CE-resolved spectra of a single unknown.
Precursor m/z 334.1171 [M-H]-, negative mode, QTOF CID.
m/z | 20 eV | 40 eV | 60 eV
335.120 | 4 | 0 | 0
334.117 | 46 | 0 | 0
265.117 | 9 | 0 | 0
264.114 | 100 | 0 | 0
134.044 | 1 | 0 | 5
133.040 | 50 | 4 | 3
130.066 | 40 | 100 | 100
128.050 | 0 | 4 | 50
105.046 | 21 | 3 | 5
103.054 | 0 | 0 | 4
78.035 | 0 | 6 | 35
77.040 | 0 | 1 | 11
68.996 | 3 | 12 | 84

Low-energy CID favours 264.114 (C16H14N3O-), whereas high-energy CID favours 130.066 (C9H8N-).
1. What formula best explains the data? C17H16F3N3O
2. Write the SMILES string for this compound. O=C(NCc1cccnc1)NC1(C(F)(F)F)CCc2ccccc21
